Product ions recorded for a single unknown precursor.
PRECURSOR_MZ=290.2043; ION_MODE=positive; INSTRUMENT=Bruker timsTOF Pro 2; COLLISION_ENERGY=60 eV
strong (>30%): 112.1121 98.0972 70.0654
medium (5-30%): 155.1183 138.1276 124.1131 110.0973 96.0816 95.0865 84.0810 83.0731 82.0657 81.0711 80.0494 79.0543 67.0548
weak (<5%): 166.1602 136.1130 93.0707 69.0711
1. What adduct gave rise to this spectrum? [M+H]+
2. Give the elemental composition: C14H25F2N3O
3. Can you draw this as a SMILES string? CC(NC(=O)NCC(F)F)C1CCCN(C2CCC2)C1
